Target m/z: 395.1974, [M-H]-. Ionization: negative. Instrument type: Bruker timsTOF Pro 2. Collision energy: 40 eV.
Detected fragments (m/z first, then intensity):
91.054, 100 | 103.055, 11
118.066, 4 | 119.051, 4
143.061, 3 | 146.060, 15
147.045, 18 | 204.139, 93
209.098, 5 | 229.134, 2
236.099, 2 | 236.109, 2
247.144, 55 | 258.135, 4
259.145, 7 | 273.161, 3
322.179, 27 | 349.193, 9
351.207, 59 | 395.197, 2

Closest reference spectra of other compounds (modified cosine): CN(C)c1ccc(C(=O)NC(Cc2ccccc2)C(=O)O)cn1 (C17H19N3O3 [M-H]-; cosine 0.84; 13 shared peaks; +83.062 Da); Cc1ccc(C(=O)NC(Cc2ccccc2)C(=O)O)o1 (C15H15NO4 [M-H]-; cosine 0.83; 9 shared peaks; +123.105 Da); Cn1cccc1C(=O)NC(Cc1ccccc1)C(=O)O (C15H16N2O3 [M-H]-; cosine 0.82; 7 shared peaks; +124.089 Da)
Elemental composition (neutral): C23H28N2O4
Q: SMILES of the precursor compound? CC1CN(Cc2ccc(C(=O)NC(Cc3ccccc3)C(=O)O)cc2)CC(C)O1
